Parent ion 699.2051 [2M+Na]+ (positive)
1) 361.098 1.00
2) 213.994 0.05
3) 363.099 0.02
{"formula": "C19H18N2O2S", "precursor_ion": "C38H36N4NaO4S2+", "instrument": "Bruker timsTOF Pro 2", "collision_energy": "60 eV", "ccs": "254.4"}
